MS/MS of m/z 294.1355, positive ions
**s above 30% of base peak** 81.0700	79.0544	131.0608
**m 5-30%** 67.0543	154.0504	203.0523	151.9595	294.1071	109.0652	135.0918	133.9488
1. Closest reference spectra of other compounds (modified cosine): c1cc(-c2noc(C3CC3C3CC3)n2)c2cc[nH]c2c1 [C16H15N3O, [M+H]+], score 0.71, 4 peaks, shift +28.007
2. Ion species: [M+H]+
3. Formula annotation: C16H15N5O
4. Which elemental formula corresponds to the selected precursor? C16H16N5O+
5. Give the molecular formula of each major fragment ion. 131.0608 C8H7N2+; 81.0700 C6H9+; 79.0544 C6H7+; 67.0543 C5H7+
6. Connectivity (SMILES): c1ccccc1-c1n[nH]nc1-c1noc(C2CC3(CC3)C2)n1
7. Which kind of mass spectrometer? Orbitrap ID-X
8. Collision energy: NCE 30%
